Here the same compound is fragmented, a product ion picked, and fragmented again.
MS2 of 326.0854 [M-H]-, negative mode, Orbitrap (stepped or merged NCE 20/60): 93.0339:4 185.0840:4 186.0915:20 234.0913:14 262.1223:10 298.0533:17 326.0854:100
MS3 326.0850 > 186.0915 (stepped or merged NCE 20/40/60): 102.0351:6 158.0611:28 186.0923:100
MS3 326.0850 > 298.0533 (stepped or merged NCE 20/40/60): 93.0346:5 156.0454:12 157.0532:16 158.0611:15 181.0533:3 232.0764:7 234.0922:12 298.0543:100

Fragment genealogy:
C18H16NO3S- -(C6H4O2S)-> C12H12NO-
C18H16NO3S- -(C2H4)-> C16H12NO3S-
Formula	C18H17NO3S
Smiles	c1cc(NS(=O)(=O)c2ccccc2)cc2c3c(oc12)CCCC3
